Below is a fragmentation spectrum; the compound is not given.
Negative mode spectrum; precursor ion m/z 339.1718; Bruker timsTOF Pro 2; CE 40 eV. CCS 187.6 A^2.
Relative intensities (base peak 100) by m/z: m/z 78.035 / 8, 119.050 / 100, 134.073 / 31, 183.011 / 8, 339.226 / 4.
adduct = [M-H]-
formula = C20H24N2O3
smiles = c1(OC)ccc(C(CC)C(=O)NC2CCOC2c2cccnc2)cc1
